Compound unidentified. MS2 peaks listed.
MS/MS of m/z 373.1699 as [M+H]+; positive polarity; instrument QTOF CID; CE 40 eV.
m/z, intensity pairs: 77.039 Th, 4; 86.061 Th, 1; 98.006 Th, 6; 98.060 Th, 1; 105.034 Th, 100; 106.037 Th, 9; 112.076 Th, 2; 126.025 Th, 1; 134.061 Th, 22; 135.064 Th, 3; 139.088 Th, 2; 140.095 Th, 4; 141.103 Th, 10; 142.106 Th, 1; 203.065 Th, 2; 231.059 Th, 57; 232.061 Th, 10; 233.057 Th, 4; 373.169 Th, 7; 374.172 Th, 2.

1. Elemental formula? C19H24N4O2S
2. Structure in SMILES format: O=C(NCc1nc(CN2CCN3CCOCC3C2)cs1)c1ccccc1
